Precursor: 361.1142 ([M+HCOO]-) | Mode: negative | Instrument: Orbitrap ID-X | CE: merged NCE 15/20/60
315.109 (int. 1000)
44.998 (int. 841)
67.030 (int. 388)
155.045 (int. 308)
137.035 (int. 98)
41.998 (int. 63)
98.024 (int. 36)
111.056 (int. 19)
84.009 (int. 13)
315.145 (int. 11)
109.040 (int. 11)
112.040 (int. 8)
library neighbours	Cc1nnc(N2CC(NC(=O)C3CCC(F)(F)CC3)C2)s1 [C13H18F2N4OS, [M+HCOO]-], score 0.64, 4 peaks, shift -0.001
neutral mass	316.1172
formula	C15H16N4O4
fragments	315.109 C15H15N4O4-; 155.045 C6H7N2O3-; 137.035 C6H5N2O2-; 98.024 C4H4NO2-; 67.030 C3H3N2-; 41.998 CNO-
neutral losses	CH2O2 (formic acid from the adduct) to 315.109
groups	amide; imide; furan; pyrazole
smiles	O=C(CN1C(=O)CCC1=O)NCC(c1ccco1)n1cccn1
